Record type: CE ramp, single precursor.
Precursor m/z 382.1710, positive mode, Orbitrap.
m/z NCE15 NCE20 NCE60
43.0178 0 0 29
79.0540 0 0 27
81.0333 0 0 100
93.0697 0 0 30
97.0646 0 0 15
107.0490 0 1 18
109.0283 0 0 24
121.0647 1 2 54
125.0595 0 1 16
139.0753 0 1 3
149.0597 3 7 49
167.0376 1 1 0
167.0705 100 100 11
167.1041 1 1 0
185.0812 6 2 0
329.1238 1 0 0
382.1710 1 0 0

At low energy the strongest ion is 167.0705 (C9H11O3+), but at high energy 81.0333 (C5H5O+) outgrows it.
Give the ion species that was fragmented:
[M+NH4]+
Interpreted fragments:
167.0705 C9H11O3+, 149.0597 C9H9O2+, 125.0595 C7H9O2+, 121.0647 C8H9O+, 109.0283 C6H5O2+, 107.0490 C7H7O+, 97.0646 C6H9O+, 93.0697 C7H9+
So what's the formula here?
C15H24O10
What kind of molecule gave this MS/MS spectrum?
Prenol lipids / Terpene glycosides
Suggested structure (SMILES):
CC1(O)CC(O)C2(O)C=COC(OC3OC(CO)C(O)C(O)C3O)C12
Molecule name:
Harpagide
What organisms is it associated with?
Scrophularia ningpoensis, Harpagophytum procumbens, Ajuga reptans, Ajuga decumbens, among others
